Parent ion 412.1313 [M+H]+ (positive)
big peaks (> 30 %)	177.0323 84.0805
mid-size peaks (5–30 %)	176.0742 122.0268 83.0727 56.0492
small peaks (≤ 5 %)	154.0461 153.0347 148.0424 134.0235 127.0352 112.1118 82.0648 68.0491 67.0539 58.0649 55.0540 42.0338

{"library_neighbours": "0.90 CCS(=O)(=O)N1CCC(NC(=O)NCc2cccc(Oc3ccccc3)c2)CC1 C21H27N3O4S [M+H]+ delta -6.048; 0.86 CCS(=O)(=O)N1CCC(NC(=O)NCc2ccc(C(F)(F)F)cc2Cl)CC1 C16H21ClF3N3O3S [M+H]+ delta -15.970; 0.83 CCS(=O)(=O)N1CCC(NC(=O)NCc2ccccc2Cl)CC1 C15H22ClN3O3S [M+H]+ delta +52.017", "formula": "C16H21F4N3O3S", "fragments": "177.0323 C8H5F4+, 176.0742 C7H14NO2S+, 122.0268 C3H8NO2S+, 84.0805 C5H10N+, 56.0492 C3H6N+", "smiles": "CCS(=O)(=O)N1CCC(NC(=O)NCc2ccc(F)cc2C(F)(F)F)CC1", "instrument": "Orbitrap ID-X", "collision_energy": "60% (normalized)"}
